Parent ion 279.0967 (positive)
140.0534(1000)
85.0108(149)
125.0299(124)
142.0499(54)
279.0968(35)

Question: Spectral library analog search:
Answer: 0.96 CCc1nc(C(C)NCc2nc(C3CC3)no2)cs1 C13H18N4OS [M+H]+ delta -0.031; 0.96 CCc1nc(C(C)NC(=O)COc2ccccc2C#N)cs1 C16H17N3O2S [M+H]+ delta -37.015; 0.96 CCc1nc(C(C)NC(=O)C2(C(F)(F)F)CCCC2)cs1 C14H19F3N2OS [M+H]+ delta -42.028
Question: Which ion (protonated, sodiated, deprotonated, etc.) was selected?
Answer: [M+H]+
Question: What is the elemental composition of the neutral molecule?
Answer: C14H15FN2OS
Question: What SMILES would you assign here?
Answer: CCc1nc(C(C)NC(=O)c2cccc(F)c2)cs1
Question: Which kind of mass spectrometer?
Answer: Bruker timsTOF Pro 2
Question: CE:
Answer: stepped 20/40/60 eV
Question: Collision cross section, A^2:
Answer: 163.2
